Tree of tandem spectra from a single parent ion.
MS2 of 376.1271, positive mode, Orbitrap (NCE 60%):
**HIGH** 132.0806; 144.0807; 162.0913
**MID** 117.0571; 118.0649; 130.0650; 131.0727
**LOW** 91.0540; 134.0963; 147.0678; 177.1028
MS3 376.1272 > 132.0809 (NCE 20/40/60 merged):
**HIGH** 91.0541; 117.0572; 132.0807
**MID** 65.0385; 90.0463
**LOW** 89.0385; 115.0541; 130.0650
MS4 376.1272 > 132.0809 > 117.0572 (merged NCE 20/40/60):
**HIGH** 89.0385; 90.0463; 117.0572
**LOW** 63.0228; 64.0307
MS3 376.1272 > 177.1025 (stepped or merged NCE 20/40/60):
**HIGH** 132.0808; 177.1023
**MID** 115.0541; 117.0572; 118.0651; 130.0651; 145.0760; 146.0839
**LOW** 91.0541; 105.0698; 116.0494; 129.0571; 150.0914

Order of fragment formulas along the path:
C19H17F3N3O2+ -(C10H7F3N2O2)-> C9H10N+ -(CH3)-> C8H7N+
Precursor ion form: [M+H]+. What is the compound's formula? C19H16F3N3O2. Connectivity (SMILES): c1c(-c2noc(CN3CC(CO)c4ccccc43)n2)cccc1C(F)(F)F.
